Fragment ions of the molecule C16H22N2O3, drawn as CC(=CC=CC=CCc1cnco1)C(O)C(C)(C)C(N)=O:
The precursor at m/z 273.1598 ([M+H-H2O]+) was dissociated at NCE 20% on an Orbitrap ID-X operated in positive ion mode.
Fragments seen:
mz <- c(82.029, 172.076, 183.117, 186.092, 214.123, 228.139, 256.133, 273.160)
intensity <- c(6, 9, 6, 48, 8, 100, 17, 15)
